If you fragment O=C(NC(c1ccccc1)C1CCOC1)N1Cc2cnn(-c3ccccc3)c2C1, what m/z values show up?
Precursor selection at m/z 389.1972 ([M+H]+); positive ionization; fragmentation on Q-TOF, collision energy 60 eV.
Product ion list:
91.055:100 115.055:18 117.066:11 127.055:10 128.062:53 130.065:15 157.077:14 169.077:12
CCS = 200.8
